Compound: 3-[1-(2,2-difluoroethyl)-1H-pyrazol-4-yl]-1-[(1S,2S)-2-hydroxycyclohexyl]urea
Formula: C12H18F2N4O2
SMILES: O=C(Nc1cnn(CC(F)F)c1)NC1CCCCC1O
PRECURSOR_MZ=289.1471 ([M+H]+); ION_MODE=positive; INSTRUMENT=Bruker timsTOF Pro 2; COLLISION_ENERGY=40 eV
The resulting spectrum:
98.0976[100] [C6H12N+]
81.0710[48] [C6H9+]
174.0473[23] [C6H6F2N3O+]
146.0533[12] [C5H6F2N3+]
79.0554[10]
116.1076[5] [C6H14NO+]
191.0746[5] [C6H9F2N4O+]
92.0317[5]
Ion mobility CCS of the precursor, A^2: 164.3
